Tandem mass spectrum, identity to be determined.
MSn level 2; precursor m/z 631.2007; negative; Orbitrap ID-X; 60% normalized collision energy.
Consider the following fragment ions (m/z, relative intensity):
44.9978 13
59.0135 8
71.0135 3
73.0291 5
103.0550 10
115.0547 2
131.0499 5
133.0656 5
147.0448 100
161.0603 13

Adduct [M+HCOO]- -> M = 631.2007 - 44.9982 = 586.2025 Da
5 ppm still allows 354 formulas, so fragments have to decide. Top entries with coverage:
C34H34O7S 0.0 ppm, 100%
C28H33F3O10 -0.1 ppm, 100%
C26H30N6O10 +0.3 ppm, 100%
C30H34O12 -4.3 ppm, 100%
Candidate C30H34O12 preferred (-4.3 ppm, RDBE 14); candidates such as C34H34O7S achieve the same coverage only with more heteroatom kinds.
Fragment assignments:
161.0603 C10H9O2-, loss of C21H26O12
147.0448 C9H7O2-, loss of C22H28O12
133.0656 C9H9O-, loss of C22H26O13
131.0499 C9H7O-, loss of C22H28O13
103.0550 C8H7-, loss of C23H28O14
59.0135 C2H3O2-, loss of C29H32O12; acetate or sugar cross-ring ion
44.9978 CHO2-, loss of C30H34O12
The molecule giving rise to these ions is C(=CC(=O)OC1OC(COC2OC(C)C(O)C(OC(=O)C=Cc3ccccc3)C2O)C(O)C(O)C1O)c1ccccc1 (C30H34O12).
